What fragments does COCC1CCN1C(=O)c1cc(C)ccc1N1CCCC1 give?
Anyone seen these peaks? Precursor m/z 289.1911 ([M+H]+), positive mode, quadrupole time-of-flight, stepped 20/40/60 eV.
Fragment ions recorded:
No.|ProductMz|Relative (%)
1|91.0546|3
2|128.0624|7
3|143.0848|3
4|146.0607|2
5|154.0660|18
6|155.0736|21
7|168.0817|3
8|170.0974|31
9|188.1078|100
10|289.1917|11
